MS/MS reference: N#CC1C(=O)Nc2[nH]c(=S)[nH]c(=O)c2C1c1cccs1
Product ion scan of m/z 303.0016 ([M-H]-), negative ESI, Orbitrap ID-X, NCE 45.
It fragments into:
#peak_mz, Abundance
57.9753, 100
235.9958, 13
167.9872, 5
65.9982, 5
